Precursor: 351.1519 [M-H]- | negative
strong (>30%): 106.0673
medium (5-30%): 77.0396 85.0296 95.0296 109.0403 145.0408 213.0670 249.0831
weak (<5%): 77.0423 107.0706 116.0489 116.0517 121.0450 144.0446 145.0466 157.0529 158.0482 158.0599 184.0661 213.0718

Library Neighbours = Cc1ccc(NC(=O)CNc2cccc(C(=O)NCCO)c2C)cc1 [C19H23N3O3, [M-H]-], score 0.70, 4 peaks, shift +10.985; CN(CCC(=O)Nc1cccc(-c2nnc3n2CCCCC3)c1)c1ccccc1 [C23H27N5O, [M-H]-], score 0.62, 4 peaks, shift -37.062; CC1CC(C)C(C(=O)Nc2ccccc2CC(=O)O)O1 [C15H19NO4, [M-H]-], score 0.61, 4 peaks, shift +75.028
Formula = C21H21FN2O2
Precursor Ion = C21H20FN2O2-
Fragments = 249.0831 C16H10FN2-, 213.0670 C12H9N2O2-, 158.0599 C10H8NO-, 145.0408 C8H5N2O-, 144.0446 C9H6NO-, 116.0489 C8H6N-, 95.0296 C6H4F-, 77.0396 C6H5-
Rdbe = 12
Smiles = CN(C(=O)C1CC1)c1ccccc1C(=O)NC1CC1c1ccc(F)cc1
Name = N-[2-(4-fluorophenyl)cyclopropyl]-2-(N-methylcyclopropaneamido)benzamide
Instrument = Bruker timsTOF Pro 2
Collision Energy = 60 eV
Ccs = 187.0
